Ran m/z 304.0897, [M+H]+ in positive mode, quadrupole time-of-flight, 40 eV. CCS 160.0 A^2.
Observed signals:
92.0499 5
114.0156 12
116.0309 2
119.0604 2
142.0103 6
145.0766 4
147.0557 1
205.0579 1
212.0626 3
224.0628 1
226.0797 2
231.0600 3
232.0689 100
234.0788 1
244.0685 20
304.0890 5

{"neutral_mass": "303.0819", "formula": "C15H11F2N3O2", "smiles": "O=C1CCN(C(=O)c2ncc(F)cc2F)c2ccccc2N1"}
